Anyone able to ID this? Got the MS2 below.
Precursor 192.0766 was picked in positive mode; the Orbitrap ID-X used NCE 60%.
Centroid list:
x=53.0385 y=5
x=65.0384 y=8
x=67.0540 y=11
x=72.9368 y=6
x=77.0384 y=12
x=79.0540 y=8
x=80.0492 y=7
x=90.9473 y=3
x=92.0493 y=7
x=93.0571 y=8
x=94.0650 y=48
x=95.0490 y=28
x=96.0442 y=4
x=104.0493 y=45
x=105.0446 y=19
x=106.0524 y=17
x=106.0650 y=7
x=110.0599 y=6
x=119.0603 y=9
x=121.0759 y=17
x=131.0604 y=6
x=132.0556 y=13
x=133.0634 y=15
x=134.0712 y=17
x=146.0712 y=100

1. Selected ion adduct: [M+H]+
2. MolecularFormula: C9H9N3O2
3. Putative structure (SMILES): Cc1cnc2nn(CC(=O)O)cc2c1
